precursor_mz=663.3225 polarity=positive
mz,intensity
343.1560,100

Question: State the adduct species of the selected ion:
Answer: [2M+Na]+
Question: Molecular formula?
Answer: C16H24N4OS
Question: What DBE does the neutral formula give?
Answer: 7
Question: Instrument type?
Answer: Bruker timsTOF Pro 2
Question: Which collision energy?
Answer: 40 eV
Question: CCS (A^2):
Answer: 240.5
